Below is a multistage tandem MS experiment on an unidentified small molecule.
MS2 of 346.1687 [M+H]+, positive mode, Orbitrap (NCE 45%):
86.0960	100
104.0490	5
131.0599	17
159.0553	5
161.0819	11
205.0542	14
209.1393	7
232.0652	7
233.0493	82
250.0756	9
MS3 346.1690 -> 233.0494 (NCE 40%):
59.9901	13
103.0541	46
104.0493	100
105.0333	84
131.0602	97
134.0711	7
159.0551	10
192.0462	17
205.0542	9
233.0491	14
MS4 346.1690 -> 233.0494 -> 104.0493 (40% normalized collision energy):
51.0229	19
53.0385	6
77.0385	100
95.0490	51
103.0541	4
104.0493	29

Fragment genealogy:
C17H24N5OS+ -(C7H15N)-> C10H9N4OS+ -(C3H3N3OS)-> C7H6N+
Formula: C17H23N5OS
Smiles: CC1CCCCC1NC(=O)CSc1nnc(-c2ccccc2)n1N
